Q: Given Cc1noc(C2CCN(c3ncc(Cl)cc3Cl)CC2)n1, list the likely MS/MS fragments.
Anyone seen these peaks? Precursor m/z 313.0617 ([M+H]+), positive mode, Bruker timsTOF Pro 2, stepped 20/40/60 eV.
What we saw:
strong (>30%): 174.9828 313.0622
medium (5-30%): 145.9563 161.9750 200.9985 227.0140 229.0272 257.0247
weak (<5%): 82.0655 98.0606 109.9796 111.9954 139.0063 165.0227 172.9670 186.9832 198.9834
